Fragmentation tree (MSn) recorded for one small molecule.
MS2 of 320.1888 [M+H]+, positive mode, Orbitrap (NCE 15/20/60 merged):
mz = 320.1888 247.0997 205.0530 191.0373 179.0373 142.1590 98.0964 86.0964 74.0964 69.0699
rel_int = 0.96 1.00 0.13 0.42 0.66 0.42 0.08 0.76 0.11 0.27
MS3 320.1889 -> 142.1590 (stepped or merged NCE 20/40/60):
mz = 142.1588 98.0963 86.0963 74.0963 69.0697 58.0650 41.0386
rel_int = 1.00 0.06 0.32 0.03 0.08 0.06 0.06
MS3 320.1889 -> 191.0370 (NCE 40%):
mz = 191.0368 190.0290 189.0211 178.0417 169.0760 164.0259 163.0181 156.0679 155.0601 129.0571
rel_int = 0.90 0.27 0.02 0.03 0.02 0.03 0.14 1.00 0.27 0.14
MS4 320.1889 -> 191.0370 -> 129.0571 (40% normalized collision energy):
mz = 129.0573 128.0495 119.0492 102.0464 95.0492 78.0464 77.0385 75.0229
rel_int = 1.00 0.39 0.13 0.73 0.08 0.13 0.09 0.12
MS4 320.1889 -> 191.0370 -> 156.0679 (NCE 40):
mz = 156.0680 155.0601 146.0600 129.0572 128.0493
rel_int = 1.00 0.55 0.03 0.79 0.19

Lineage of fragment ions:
C18H27ClN3+ -(C9H7ClN2)-> C9H20N+
C18H27ClN3+ -(C8H19N)-> C10H8ClN2+ -(CHClN)-> C9H7N+
C18H27ClN3+ -(C8H19N)-> C10H8ClN2+ -(Cl)-> C10H8N2+
formula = C18H26ClN3
smiles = N(c1ccnc2cc(Cl)ccc12)C(C)CCCN(CC)CC
name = Chloroquine
